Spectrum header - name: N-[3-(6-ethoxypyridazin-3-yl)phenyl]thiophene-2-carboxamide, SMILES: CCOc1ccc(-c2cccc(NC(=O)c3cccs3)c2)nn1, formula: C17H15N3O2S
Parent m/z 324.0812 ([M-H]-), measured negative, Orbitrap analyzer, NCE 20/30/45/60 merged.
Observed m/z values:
{"msms": {"41.9980": 5, "56.9799": 3, "82.9955": 100, "212.0458": 12, "214.0978": 7, "240.0771": 17, "324.0804": 76}}
